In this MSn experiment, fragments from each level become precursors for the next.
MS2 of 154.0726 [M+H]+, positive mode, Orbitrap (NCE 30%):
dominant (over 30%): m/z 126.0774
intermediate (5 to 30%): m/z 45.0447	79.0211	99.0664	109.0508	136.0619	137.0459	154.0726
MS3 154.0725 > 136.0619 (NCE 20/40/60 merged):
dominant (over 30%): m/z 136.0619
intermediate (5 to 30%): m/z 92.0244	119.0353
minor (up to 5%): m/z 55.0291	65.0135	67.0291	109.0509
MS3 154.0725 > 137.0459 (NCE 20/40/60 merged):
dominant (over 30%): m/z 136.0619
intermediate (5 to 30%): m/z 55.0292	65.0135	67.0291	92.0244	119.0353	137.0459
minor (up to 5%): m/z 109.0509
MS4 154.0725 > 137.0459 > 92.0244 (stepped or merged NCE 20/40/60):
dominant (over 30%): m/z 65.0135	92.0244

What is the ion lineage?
C5H8N5O+ -(H2O)-> C5H6N5+
C5H8N5O+ -(H3N)-> C5H5N4O+ -(CH3NO)-> C4H2N3+
{"formula": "C5H7N5O", "class": "Pyrimidines and pyrimidine derivatives", "smiles": "C(=O)Nc1c(N)ncnc1N", "name": "FAPy-adenine"}
